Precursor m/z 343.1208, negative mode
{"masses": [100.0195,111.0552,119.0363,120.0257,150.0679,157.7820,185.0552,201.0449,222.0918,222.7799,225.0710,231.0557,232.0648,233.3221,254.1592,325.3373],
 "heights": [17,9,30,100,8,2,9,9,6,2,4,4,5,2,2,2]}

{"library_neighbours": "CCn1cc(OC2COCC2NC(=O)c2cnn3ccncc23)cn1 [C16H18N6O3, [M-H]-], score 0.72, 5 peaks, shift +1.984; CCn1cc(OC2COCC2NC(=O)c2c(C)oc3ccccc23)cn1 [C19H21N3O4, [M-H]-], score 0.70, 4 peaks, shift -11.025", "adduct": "[M-H]-", "candidate_formulas": "C17H17FN4O3 (-1.1 ppm), C12H26ClFN4S2 (+2.7 ppm), C14H18F2N4O4 (-4.5 ppm); 74 CHNOPSFCl formulas within 10 ppm", "formula": "C17H17FN4O3", "precursor_ion": "C17H16FN4O3-", "smiles": "CCn1cc(OC2COCC2NC(=O)c2ccc(F)c(C#N)c2)cn1", "name": "3-cyano-N-[(3S,4S)-4-[(1-ethyl-1H-pyrazol-4-yl)oxy]oxolan-3-yl]-4-fluorobenzamide", "instrument": "Bruker timsTOF Pro 2", "collision_energy": "40 eV", "ccs": "183.4"}
